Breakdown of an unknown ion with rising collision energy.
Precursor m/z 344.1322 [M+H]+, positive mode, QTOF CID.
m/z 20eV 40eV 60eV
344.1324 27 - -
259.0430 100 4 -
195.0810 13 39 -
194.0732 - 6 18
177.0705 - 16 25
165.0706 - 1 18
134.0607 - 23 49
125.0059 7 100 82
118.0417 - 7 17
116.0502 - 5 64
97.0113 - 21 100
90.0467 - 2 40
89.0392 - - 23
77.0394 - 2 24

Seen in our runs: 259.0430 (C14H11O3S+) tops the low-energy scan, 97.0113 (C5H5S+) tops the high-energy scan.
Question: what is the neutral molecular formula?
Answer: C19H21NO3S
Question: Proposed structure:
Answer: O=C(NC1CCCC1)c1ccccc1CS(=O)(=O)c1ccccc1
Question: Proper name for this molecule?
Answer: 2-[(benzenesulfonyl)methyl]-N-cyclopentylbenzamide
